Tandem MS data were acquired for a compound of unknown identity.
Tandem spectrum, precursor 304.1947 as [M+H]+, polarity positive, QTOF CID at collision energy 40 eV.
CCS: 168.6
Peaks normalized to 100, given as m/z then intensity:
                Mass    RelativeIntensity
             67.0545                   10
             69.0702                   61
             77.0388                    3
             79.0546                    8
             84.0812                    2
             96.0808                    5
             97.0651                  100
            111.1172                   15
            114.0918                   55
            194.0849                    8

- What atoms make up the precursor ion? C15H30NO3S+
- Which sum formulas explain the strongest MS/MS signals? 114.0918 C6H12NO+; 97.0651 C6H9O+; 69.0702 C5H9+
- Mass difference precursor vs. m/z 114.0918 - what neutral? C9H18O2S
- Formula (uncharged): C15H29NO3S
- What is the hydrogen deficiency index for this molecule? 2
- Compound: N-[(4-methanesulfonyloxan-4-yl)methyl]-2,3-dimethylcyclohexan-1-amine
- Best-matching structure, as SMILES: CC1CCCC(NCC2(S(C)(=O)=O)CCOCC2)C1C
